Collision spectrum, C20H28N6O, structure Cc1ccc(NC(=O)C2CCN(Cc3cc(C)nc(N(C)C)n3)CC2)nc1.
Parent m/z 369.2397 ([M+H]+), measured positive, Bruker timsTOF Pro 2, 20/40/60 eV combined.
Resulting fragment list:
**mid (5-30%)** 96.0811, 108.0684, 109.0762, 124.0761, 136.0875, 138.1030, 150.1027, 233.1764, 243.1608
**high (above 30% of base peak)** 151.1109, 261.1712, 369.2405
CCS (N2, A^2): 197.8
